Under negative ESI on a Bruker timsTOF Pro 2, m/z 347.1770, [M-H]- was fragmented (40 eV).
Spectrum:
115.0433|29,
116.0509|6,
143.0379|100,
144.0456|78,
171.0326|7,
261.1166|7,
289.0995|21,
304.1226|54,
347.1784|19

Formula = C22H24N2O2
Name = N-[1-(4-ethylphenyl)-2-methylpropyl]-2-oxo-1,2-dihydroquinoline-3-carboxamide
Smiles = CCc1ccc(C(NC(=O)c2cc3ccccc3[nH]c2=O)C(C)C)cc1
